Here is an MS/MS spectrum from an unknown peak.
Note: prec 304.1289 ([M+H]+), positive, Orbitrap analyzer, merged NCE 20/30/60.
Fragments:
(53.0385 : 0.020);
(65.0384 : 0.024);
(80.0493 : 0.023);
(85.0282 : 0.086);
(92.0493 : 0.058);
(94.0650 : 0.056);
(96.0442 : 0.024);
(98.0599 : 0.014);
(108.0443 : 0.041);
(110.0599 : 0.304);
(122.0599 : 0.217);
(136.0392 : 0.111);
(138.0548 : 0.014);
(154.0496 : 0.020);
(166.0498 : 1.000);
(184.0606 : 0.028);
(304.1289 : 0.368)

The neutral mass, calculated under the [M+H]+ assumption, is 304.1289 - 1.0073 = 303.1216 Da.
Considering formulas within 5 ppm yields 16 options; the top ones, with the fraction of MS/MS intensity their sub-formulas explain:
C15H17N3O4 -0.9 ppm, 100%
C10H18ClN7O2 +1.9 ppm, 98%
C9H18N7O3P +2.5 ppm, 99%
C12H18FN3O5 -4.7 ppm, 100%
Result: C15H17N3O4 (-0.9 ppm, RDBE 9). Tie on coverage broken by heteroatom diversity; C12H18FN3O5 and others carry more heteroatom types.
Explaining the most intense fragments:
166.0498 C8H8NO3+, loss of C7H10N2O
136.0392 C7H6NO2+, loss of C8H12N2O2
122.0599 C7H8NO+, loss of C8H10N2O3
110.0599 C6H8NO+, loss of C9H10N2O3
108.0443 C6H6NO+, loss of C9H12N2O3
94.0650 C6H8N+, loss of C9H10N2O4
92.0493 C6H6N+, loss of C9H12N2O4
The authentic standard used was 2,6-DIMETHOXY-N-[(2-METHOXYPYRIDIN-3-YL)METHYL]PYRIDINE-3-CARBOXAMIDE, C15H17N3O4, SMILES COc1ccc(C(=O)NCc2cccnc2OC)c(OC)n1.
